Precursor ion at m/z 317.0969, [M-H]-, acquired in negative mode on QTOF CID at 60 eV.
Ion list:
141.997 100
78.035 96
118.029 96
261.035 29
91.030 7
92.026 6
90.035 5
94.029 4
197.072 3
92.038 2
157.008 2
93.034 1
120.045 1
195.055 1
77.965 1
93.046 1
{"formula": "C16H18N2O3S", "fragments": "261.035 C12H9N2O3S-; 141.997 C5H4NO2S-; 92.026 C6H4O-; 78.035 C5H4N-", "groups": "methoxy; sulfonamide; benzene ring; pyridine", "smiles": "COc1ccc(C(NS(=O)(=O)c2cccnc2)C2CC2)cc1", "name": "N-[cyclopropyl(4-methoxyphenyl)methyl]pyridine-3-sulfonamide"}
